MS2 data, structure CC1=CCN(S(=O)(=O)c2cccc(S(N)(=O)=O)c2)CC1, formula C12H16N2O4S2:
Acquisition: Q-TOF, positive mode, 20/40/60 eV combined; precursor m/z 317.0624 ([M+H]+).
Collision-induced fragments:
above 30% of base peak	75.0232 [C6H3+], 156.0117 [C6H6NO2S+], 219.9737 [C6H6NO4S2+], 249.0006 [C7H9N2O4S2+]
5-30%	74.0152 [C6H2+], 92.0497, 107.0127, 108.0445, 109.0287, 184.0175, 221.9706, 250.9969
below 5%	80.0495 [C5H6N+], 81.0339, 90.0343, 110.0061 [C5H4NS+], 138.9846 [C6H3O2S+], 158.0084, 231.9730 [C7H6NO4S2+]
Collision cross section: 169.5
